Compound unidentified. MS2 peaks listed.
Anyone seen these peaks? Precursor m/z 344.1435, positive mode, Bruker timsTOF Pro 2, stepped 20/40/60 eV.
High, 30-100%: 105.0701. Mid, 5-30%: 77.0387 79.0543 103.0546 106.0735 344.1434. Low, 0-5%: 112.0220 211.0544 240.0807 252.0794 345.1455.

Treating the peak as [M+H]+ leaves a neutral of 344.1435 - 1.0073 = 343.1362 Da.
Accurate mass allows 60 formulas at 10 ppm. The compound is C18H21N3O2S (+2.3 ppm, 10 rings plus double bonds).
Sub-formulas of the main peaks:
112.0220 C5H6NS+, loss of C13H16N2O2
105.0701 C8H9+, loss of C10H13N3O2S
103.0546 C8H7+, loss of C10H15N3O2S
79.0543 C6H7+, loss of C12H15N3O2S
77.0387 C6H5+, loss of C12H17N3O2S; phenyl
Candidate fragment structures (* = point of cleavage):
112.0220 *Cc1nc(C)cs1
105.0701 *Cc1ccc(C)cc1
103.0546 *Cc1ccc(C)cc1
79.0543 *c1ccc(*)cc1
Compound: Cc1ccc(CN2CC(C(=O)NCc3nc(C)cs3)CC2=O)cc1; Formula: C18H21N3O2S
